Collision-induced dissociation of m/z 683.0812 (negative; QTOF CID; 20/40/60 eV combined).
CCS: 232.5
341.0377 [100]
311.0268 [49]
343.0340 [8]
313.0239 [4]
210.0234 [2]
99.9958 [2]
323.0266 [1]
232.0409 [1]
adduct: [2M-H]-
neutral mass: 342.0441
formula: C14H15ClN2O4S
smiles: O=S(=O)(CCO)c1ccc(CNC(=O)c2cc(Cl)c[nH]2)cc1
